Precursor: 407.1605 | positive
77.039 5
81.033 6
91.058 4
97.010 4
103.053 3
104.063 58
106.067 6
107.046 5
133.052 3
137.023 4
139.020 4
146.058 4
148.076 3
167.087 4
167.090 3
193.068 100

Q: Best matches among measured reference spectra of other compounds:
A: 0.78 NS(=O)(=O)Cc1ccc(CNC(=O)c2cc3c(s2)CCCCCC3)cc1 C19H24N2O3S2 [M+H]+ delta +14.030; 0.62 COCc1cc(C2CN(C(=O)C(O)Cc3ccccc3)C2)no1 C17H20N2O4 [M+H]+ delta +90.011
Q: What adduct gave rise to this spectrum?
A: [M+H]+
Q: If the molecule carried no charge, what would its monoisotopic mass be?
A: 406.1529
Q: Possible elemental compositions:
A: C23H22N2O5 (+0.9 ppm), C16H27F5N2S2 (-0.9 ppm), C12H25ClF2N6O5 (-2.7 ppm), C18H22F4N2O4 (+4.1 ppm), C11H28ClFN8OS2 (+7.9 ppm); 159 CHNOPSFCl formulas within 10 ppm
Q: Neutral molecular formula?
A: C23H22N2O5
Q: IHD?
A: 14
Q: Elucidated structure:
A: CC1Oc2ccccc2N(CC(=O)N(Cc2ccc(O)cc2)Cc2ccco2)C1=O
Q: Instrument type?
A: Bruker timsTOF Pro 2
Q: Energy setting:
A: 60 eV
Q: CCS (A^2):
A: 203.4
